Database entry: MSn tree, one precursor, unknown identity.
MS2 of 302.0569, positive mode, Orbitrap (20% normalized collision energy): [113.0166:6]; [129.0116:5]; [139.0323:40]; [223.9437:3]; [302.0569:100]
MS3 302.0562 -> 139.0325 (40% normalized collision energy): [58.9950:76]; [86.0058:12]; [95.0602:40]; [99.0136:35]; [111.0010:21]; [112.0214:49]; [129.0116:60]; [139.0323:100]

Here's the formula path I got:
C12H11F3N3OS+ -(C6H4F3NO)-> C6H7N2S+
Precursor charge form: [M+H]+
Which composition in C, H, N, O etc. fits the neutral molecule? C12H10F3N3OS
Connectivity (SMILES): FC(F)(F)c1cc(OC2CN(c3nccs3)C2)ccn1
